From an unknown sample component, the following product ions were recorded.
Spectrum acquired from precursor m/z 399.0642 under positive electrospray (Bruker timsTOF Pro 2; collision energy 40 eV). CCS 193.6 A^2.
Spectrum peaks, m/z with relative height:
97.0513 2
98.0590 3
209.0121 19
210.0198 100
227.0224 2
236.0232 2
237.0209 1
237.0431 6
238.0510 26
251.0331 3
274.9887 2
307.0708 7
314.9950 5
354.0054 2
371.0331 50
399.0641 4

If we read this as [M+H]+, the neutral should be 399.0642 - 1.0073 = 398.0569 Da.
Mass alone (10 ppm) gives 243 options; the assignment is C14H15ClN6O4S, error +1.3 ppm, RDBE 10.
Sub-formulas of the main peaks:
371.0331 C12H12ClN6O4S+, loss of ethylene (C2H4)
237.0431 C11H10ClN2O2+, loss of C3H6N4O2S
Each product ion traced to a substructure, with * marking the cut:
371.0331 *OC(=O)c1c(Cl)c2ncc(S(=O)(=O)Nc3ncnn3C)cc2n1C
237.0431 *c1cnc2c(Cl)c(C(=O)OCC)n(C)c2c1
We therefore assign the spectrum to CCOC(=O)c1c(Cl)c2ncc(S(=O)(=O)Nc3ncnn3C)cc2n1C, a compound of formula C14H15ClN6O4S.
